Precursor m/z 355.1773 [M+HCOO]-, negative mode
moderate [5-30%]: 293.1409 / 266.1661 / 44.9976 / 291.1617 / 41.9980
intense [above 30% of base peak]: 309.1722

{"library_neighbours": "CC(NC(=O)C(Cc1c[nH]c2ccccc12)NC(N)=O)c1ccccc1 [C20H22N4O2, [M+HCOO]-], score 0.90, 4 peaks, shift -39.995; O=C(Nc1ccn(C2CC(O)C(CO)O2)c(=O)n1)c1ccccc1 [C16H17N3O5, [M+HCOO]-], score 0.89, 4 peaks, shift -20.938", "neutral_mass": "310.1794", "formula": "C18H22N4O", "fragments": "309.1722 C18H21N4O-, 293.1409 C17H17N4O-, 291.1617 C18H19N4-, 266.1661 C17H20N3-, 41.9980 CNO-", "diagnostic_ions": "41.9980 = cyanate", "smiles": "CC(C)(C)c1cc(Nc2ccc(C(N)=O)cc2)nc(C2CC2)n1", "instrument": "Orbitrap ID-X", "collision_energy": "NCE 60"}
